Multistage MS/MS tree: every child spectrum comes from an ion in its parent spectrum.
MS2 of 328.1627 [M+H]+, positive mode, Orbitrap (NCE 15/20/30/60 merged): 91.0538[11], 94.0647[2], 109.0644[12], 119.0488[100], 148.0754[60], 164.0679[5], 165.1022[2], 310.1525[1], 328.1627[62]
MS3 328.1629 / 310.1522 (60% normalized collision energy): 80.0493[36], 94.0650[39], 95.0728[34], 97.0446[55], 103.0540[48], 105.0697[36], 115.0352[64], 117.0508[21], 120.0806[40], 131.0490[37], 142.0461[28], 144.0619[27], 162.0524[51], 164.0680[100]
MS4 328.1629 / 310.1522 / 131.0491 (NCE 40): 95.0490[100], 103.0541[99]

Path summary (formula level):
C16H21F3N3O+, minus H2O gives C16H19F3N3+
Question: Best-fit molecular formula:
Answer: C16H20F3N3O
Question: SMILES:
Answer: NCCc1ccc(C(=O)NCC23CNCC2(C(F)(F)F)C3)cc1
